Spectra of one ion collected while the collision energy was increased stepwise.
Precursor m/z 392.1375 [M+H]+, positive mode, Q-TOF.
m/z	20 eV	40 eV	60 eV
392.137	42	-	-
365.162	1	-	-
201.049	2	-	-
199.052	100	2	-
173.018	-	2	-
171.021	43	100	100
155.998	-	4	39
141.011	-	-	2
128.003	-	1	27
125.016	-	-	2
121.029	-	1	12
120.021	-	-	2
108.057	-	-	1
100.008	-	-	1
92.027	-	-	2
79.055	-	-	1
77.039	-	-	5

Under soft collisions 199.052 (C10H12ClO2+) leads; under hard collisions 171.021 (C8H8ClO2+) leads.
Question: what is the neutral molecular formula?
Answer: C19H22ClN3O4
Question: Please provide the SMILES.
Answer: CCOc1c(Cl)cc(CNC(=O)c2ncoc2C2C3CNC2C3)cc1OC
